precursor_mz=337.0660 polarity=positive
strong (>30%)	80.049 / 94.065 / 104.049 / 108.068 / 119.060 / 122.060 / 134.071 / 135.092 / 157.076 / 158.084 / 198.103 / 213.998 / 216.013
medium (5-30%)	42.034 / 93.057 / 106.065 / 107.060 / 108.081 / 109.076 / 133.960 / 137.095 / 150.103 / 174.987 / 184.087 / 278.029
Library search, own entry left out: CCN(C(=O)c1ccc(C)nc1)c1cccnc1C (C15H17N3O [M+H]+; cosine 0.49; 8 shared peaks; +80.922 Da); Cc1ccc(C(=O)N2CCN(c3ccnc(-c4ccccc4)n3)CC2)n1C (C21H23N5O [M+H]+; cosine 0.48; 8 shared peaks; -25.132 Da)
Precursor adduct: [M+H]+
Q: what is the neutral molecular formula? C14H17BrN4O
Detected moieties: alcohol; pyridine; pyrimidine; aryl bromide
Assigned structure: Cc1nc(C)c(Br)c(N(C)CC(O)c2cccnc2)n1
MS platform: Orbitrap ID-X
CE: NCE 60%
